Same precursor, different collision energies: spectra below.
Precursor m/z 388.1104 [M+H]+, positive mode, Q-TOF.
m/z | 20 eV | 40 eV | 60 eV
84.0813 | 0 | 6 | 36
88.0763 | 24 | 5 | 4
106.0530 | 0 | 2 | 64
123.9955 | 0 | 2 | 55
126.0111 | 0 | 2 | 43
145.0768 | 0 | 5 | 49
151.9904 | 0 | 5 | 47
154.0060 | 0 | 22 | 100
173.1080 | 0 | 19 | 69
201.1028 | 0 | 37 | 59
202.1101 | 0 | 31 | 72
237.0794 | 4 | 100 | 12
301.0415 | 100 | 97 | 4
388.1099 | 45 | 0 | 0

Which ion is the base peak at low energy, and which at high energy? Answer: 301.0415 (C12H14ClN2O3S+) and 154.0060 (C7H5ClNO+), respectively.
Which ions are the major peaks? 301.0415 C12H14ClN2O3S+, 237.0794 C12H14ClN2O+, 201.1028 C12H13N2O+, 173.1080 C11H13N2+, 154.0060 C7H5ClNO+, 151.9904 C7H3ClNO+, 126.0111 C6H5ClN+, 123.9955 C6H3ClN+. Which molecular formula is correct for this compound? C16H22ClN3O4S. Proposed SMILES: COC1CN(S(=O)(=O)Nc2ccc(C(=O)N3CCCCC3)c(Cl)c2)C1.
